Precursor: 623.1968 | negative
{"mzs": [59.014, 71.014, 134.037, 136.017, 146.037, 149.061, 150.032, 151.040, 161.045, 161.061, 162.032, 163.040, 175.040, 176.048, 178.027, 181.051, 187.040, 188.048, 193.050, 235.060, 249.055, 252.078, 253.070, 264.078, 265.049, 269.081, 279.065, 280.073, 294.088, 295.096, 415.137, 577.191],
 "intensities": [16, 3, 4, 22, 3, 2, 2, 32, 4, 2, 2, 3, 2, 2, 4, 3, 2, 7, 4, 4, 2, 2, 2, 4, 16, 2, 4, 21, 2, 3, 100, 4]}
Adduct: [M+HCOO]-
Candidate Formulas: C17H38F3N4O10PS (-2.1 ppm), C28H34O13 (-2.3 ppm), C17H39Cl2F3N8O2S2 (+3.4 ppm), C26H37Cl2FN2O7 (+4.2 ppm), C25H36F6O4S2 (+4.6 ppm); 347 CHNOPSFCl formulas within 5 ppm
Formula: C28H34O13
Fragments: 415.137 C22H23O8-, 188.048 C11H8O3-, 151.040 C8H7O3-, 136.017 C7H4O3-, 59.014 C2H3O2-
Class: Lignans, neolignans and related compounds > Lignan glycosides
Np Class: Shikimates and Phenylpropanoids; Lignans
Groups: ester; phenol; alcohol; methoxy; glycoside; benzene ring
Smiles: COc1cc(C2OCC3(OC(C)=O)C(c4ccc(OC5OC(CO)C(O)C(O)C5O)c(OC)c4)OCC23)ccc1O
Name: 8-Hydroxypinoresinol-acetat
Reported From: Olea europaea
Instrument: Orbitrap ID-X
Collision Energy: merged NCE 15/20/60
